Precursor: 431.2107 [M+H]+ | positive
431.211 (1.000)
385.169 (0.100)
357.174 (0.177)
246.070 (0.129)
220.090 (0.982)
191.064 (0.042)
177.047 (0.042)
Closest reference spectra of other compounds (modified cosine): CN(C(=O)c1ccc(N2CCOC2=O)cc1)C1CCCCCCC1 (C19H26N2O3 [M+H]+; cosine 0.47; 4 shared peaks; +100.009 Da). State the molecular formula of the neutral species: C22H30N4O3S. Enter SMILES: CCOC(=O)C1CCC(CNC(=O)N2CCCn3nc(-c4cccs4)cc3C2)CC1. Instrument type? Orbitrap ID-X. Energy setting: 20% (normalized).
